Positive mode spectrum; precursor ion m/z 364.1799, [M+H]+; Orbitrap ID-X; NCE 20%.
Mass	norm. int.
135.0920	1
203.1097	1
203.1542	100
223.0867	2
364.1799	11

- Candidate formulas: C17H25N5O2S (-0.8 ppm), C13H28ClF2N3O4 (-2.8 ppm), C12H25F4N5OS (+2.8 ppm), C16H29NO6S (+2.9 ppm); 25 CHNOPSFCl formulas within 5 ppm
- Molecular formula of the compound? C17H25N5O2S
- Annotated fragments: 203.1542 C13H19N2+
- Which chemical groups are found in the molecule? sulfonamide; imidazole; pyrazole
- What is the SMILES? Cn1cnc(S(=O)(=O)NCc2nn(C3CCCC3)c3c2CCCC3)c1
